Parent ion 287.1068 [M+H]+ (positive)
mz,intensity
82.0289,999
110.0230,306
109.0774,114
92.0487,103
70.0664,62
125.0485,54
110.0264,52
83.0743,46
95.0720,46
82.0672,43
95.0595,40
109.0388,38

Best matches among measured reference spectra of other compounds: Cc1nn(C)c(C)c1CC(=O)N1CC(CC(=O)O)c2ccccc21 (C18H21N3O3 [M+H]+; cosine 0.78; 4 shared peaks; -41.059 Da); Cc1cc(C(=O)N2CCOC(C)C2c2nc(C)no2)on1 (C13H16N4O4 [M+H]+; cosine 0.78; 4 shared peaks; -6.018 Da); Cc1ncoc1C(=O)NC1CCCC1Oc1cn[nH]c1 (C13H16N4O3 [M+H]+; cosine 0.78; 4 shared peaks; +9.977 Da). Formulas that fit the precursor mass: C15H17F3S (-2.7 ppm), C12H18N2O4S (+2.8 ppm), C13H19FN2S2 (+7.5 ppm), C9H22N2O4S2 (-9.0 ppm); 41 CHNOPSFCl formulas within 10 ppm. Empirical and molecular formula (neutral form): C12H18N2O4S. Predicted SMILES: Cc1cc(C(=O)N(C(C)CS(C)(=O)=O)C2CC2)on1. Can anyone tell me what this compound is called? N-cyclopropyl-N-(1-methanesulfonylpropan-2-yl)-3-methyl-1,2-oxazole-5-carboxamide. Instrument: Bruker timsTOF Pro 2. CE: 60 eV. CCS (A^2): 157.9.
